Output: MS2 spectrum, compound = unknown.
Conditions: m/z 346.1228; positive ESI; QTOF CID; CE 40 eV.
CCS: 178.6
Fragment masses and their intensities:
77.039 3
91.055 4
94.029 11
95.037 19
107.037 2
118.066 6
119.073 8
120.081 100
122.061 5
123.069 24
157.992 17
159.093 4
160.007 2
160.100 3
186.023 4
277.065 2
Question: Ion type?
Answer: [M+H]+
Question: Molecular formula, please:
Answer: C17H19N3O3S
Question: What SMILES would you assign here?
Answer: CCOc1ccc(S(=O)(=O)N(CCC#N)c2cccc(C)c2)cn1
